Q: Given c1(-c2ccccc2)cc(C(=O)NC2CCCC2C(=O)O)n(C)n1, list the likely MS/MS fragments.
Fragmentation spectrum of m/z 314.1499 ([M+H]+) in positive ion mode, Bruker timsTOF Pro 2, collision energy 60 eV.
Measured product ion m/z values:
77.0395: 324 "C6H5+" | 89.0394: 224 |
91.0550: 463 | 115.0558: 172 |
116.0509: 999 | 117.0575: 582 |
118.0652: 238 | 130.0665: 246 |
142.0533: 223 "C9H6N2+" | 157.0774: 473 "C10H9N2+" |
159.0924: 400 "C10H11N2+" | 185.0717: 517 "C11H9N2O+"
